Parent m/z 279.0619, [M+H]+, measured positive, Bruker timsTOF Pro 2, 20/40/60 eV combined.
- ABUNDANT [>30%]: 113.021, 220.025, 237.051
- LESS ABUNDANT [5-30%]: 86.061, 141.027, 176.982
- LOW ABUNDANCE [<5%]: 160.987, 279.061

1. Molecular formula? C10H12F2N2O3S
2. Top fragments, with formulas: 237.051 C8H11F2N2O2S+, 220.025 C8H8F2NO2S+, 176.982 C6H3F2O2S+, 113.021 C6H3F2+, 86.061 C4H8NO+
3. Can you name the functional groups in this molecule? amide; sulfonamide; benzene ring; aryl fluoride
4. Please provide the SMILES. Fc1cc(S(=O)(=O)NCCNC(C)=O)ccc1F
